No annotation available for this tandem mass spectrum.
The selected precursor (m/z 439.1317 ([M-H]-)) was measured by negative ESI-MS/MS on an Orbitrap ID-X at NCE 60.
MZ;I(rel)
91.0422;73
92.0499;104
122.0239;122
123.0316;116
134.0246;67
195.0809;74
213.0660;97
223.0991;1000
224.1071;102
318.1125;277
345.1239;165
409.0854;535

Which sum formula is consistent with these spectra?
C23H24N2O5S
Best-matching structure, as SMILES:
COc1ccc(OC)c(NS(=O)(=O)c2ccc(NC(=O)CCc3ccccc3)cc2)c1
Proper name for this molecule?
N-[4-[(2,5-dimethoxyphenyl)sulfamoyl]phenyl]-3-phenylpropanamide
